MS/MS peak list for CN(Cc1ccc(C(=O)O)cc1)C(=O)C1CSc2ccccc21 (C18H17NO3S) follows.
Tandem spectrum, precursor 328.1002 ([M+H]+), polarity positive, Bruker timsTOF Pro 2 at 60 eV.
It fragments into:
Major, over 30%: m/z 91.0547 [C7H7+] 107.0496 [C7H7O+]
Moderate, 5 to 30%: m/z 77.0393 [C6H5+] 135.0269 [C8H7S+] 135.0446 [C8H7O2+]
Minor, up to 5%: m/z 79.0545 [C6H7+] 89.0394 [C7H5+]
